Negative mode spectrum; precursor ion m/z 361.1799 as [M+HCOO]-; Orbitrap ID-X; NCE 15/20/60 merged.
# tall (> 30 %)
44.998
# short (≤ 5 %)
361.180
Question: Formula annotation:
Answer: C15H28N2O3S
Question: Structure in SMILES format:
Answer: CC(C)CS(=O)(=O)C1CCN(C(=O)NC2CCCC2)CC1
